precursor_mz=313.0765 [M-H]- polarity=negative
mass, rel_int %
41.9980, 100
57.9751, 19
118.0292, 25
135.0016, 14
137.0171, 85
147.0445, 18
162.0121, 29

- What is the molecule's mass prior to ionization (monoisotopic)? 314.0837
- Neutral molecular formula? C15H14N4O2S
- Main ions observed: 135.0016 C6H3N2S-, 118.0292 C7H4NO-, 41.9980 CNO-
- Do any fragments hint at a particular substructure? 41.9980 = cyanate
- Tentative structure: COc1cccc(C=NNC(=O)c2c(C)nc3sccn23)c1
- MS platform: Orbitrap ID-X
- Which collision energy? NCE 45%
